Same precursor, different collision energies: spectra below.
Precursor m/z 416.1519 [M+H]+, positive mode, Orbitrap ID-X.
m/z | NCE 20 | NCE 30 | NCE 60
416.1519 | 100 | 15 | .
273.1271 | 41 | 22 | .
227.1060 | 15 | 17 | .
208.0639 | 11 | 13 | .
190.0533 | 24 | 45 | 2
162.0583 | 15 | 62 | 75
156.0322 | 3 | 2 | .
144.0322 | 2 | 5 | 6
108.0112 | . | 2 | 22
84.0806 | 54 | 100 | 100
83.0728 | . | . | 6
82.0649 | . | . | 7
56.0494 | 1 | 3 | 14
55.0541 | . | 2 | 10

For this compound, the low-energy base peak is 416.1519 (C17H27ClN5O3S+) and the high-energy base peak is 84.0806 (C5H10N+).
FRAGMENTS: 273.1271 C12H21N2O3S+, 227.1060 C10H16ClN4+, 208.0639 C10H11ClN3+, 190.0533 C7H12NO3S+, 162.0583 C6H12NO2S+, 108.0112 C2H6NO2S+, 84.0806 C5H10N+, 56.0494 C3H6N+
FORMULA: C17H26ClN5O3S
SMILES: C1CC(C(=O)N2CCC(N(C)c3ncc(Cl)cn3)CC2)CCN1S(C)(=O)=O
